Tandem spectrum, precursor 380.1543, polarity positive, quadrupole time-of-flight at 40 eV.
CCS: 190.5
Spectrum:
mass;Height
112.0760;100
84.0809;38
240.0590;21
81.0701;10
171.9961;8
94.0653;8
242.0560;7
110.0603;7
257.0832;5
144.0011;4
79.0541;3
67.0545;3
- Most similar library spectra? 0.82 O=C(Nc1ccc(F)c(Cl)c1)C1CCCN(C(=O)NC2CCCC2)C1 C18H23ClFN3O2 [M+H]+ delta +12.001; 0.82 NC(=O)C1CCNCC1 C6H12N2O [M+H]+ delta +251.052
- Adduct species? [M+H]+
- Which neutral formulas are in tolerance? C14H20F3N5O4 (+0.8 ppm), C19H23ClFN3O2 (+2.0 ppm), C16H27ClFN3O2S (-6.9 ppm); 93 CHNOPSFCl formulas within 10 ppm
- Which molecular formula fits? C19H23ClFN3O2
- Peak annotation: 240.0590 C12H12ClFNO+, 112.0760 C6H10NO+, 84.0809 C5H10N+
- Which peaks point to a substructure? 84.0809 = tetrahydropyridinium (piperidine type)
- Double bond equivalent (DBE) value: 9
- Identify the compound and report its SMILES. O=C(Nc1ccc(F)c(Cl)c1)C1CCN(C(=O)NC2CC3CC3C2)CC1
- Name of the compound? N1-{bicyclo[3.1.0]hexan-3-yl}-N4-(3-chloro-4-fluorophenyl)piperidine-1,4-dicarboxamide
